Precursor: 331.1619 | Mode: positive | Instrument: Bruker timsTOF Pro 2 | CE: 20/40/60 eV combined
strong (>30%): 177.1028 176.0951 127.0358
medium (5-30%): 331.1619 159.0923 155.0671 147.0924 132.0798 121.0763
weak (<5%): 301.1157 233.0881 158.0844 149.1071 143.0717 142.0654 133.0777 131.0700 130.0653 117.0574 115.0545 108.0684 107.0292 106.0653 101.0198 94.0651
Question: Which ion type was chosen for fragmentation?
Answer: [M+H]+
Question: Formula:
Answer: C19H20F2N2O
Question: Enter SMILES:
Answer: CCC(Nc1ccc2c(c1)CCCC(=O)N2)c1cc(F)ccc1F
